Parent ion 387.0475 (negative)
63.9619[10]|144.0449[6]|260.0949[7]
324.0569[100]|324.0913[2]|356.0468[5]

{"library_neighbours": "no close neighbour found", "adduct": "[M-H]-", "neutral_mass": "388.0551", "candidate_formulas": "C18H16N2O4S2 (-1.0 ppm), C13H17ClN6O2S2 (+1.2 ppm), C15H17O10P (-3.0 ppm); 109 CHNOPSFCl formulas within 5 ppm", "formula": "C18H16N2O4S2", "fragments": "324.0569 C17H12N2O3S-; 63.9619 O2S-", "smiles": "C(=O)(NS(=O)(=O)c1cccc2ncccc12)c1cccc(C[S+](C)[O-])c1", "instrument": "Orbitrap ID-X", "collision_energy": "30% (normalized)"}
